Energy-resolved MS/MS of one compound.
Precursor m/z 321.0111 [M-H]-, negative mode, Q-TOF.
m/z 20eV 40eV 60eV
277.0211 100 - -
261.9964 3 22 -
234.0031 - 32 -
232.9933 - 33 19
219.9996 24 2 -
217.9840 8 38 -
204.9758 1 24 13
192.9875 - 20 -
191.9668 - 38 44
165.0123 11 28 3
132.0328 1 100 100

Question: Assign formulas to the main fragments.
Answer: 277.0211 C13H10ClN2OS-; 261.9964 C12H7ClN2OS-; 232.9933 C11H6ClN2S-; 219.9996 C11H7ClNS-; 217.9840 C11H5ClNS-; 165.0123 C7H5N2OS-
Question: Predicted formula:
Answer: C14H11ClN2O3S
Question: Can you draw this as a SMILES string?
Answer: CNC(=O)c1cnc(C=Cc2ccc(C(=O)O)cc2Cl)s1
Question: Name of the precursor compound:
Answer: 3-chloro-4-{2-[5-(methylcarbamoyl)-1,3-thiazol-2-yl]ethenyl}benzoic acid
